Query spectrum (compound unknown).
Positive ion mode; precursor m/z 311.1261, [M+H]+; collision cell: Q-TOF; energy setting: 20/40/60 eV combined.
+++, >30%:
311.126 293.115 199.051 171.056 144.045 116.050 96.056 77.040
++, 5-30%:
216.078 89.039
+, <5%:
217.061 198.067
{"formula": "C15H14N6O2", "smiles": "Cc1n[nH]c(CNC(=O)c2cnc(Oc3ccccc3)cn2)n1"}
